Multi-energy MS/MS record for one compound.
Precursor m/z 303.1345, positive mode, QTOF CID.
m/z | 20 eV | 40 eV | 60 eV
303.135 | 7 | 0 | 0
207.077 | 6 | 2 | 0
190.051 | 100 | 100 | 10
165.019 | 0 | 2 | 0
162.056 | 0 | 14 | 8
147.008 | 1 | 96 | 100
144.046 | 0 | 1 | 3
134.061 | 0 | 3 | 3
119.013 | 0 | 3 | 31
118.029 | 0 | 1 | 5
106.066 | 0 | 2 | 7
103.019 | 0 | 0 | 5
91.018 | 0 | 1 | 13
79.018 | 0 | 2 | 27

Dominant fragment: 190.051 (C10H8NO3+) at low energy, 147.008 (C8H3O3+) at high energy.
- Note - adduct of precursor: [M+H]+
- Chemical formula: C16H18N2O4
- Proposed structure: O=C1NCCOc2ccc(C(=O)N3CCC4(O)CC4C3)cc21
